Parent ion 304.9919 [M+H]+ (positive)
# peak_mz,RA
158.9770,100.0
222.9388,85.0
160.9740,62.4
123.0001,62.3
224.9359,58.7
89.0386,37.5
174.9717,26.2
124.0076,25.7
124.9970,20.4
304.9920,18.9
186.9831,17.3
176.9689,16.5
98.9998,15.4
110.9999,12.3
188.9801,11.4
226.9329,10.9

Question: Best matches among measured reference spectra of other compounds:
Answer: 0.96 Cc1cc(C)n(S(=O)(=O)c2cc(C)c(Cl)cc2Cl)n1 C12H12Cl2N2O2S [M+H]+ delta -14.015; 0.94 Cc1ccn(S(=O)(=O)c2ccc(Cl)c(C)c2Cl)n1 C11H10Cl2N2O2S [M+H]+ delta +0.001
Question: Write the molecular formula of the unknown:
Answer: C11H10Cl2N2O2S
Question: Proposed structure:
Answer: Cc1ccn(S(=O)(=O)c2cc(C)c(Cl)cc2Cl)n1
Question: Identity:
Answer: 1-(2,4-dichloro-5-methylbenzenesulfonyl)-3-methyl-1H-pyrazole
Question: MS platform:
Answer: Bruker timsTOF Pro 2
Question: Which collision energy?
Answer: 20/40/60 eV combined
Question: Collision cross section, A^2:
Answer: 159.2
